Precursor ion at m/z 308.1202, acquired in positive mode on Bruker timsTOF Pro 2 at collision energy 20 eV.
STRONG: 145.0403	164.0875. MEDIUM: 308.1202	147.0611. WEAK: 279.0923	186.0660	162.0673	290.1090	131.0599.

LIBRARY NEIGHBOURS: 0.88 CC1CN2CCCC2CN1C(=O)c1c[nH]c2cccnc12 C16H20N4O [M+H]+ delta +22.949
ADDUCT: [M+H-H2O]+
NEUTRAL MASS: 325.1227
CANDIDATE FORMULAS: C18H16FN3O2 (+2.6 ppm), C10H15N9O4 (-3.7 ppm), C15H17F6N (-9.3 ppm); 48 CHNOPSFCl formulas within 10 ppm
FORMULA: C18H16FN3O2
RDBE: 12
SMILES: O=C(c1n[nH]c2ccccc12)N1CC(O)CC1c1ccc(F)cc1
